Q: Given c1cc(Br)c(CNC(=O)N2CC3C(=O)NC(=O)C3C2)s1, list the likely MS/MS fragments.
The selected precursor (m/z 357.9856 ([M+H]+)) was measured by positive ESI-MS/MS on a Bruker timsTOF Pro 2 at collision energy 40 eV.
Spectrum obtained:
Strong, above 30% of base peak: 167.0460 [C7H7N2O3+] | Medium, 5-30%: 174.9229 [C5H4BrS+]; 165.0788; 124.0391 [C6H6NO2+]
Ion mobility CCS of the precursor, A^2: 169.6
